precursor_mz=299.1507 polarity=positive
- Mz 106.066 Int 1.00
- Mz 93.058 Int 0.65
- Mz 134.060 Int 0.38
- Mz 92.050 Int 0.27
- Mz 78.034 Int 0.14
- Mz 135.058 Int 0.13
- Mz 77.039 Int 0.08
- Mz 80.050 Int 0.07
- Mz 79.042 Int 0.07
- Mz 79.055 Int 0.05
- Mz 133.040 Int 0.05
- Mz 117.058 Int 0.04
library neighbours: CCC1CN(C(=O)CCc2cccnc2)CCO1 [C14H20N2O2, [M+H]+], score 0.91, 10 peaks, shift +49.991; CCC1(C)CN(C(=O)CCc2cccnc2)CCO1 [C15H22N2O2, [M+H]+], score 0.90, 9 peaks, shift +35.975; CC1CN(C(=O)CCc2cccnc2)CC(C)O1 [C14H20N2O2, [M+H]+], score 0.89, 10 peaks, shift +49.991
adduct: [M+H]+
formula: C16H18N4O2
fragments: 134.060 C8H8NO+, 106.066 C7H8N+, 93.058 C6H7N+, 92.050 C6H6N+, 78.034 C5H4N+
diagnostic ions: 77.039 = phenyl
smiles: CNC(=O)Nc1ccc(NC(=O)CCc2cccnc2)cc1
instrument: Bruker timsTOF Pro 2
collision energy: 60 eV
ccs: 164.0
